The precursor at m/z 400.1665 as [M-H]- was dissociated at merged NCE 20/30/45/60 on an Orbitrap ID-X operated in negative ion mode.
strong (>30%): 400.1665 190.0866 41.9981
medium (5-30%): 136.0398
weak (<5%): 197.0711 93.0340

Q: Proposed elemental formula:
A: C24H23N3O3
Q: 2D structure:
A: O=C(Nc1ccc(CNC(=O)c2ccccc2OCC2CC2)cc1)c1ccncc1
